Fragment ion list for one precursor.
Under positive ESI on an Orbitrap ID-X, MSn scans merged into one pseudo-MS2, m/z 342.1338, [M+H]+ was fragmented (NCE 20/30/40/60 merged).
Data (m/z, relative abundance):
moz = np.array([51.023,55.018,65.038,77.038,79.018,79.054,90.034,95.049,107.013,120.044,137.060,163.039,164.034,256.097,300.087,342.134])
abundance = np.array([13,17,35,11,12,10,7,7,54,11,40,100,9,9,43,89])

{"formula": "C19H19NO5", "smiles": "CC(C)OC(=O)c1ccc(NC(=O)c2ccc3c(c2)OCCO3)cc1"}
